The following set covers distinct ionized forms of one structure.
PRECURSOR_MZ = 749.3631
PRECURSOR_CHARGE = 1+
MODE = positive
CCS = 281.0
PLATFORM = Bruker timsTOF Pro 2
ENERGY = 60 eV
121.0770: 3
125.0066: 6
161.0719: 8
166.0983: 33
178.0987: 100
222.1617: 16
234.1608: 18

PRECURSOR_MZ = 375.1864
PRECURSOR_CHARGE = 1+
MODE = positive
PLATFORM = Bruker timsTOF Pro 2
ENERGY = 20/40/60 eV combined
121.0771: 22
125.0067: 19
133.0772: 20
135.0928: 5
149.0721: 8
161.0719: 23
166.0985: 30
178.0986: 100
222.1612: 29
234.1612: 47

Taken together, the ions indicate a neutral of 374.1779 from 749.3631 as [2M+H]+, 374.1791 from 375.1864 as [M+H]+.
Q: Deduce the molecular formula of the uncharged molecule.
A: C19H26N4O2S
Q: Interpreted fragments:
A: from the [M+H]+ precursor, 234.1612 C13H20N3O+, 222.1612 C12H20N3O+, 178.0986 C9H12N3O+, 166.0985 C8H12N3O+, 161.0719 C9H9N2O+
Q: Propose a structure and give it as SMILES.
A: Cc1cc(C(=O)NCC2CC(=O)N(C(C)(C)C)C2c2cnn(C)c2)cs1
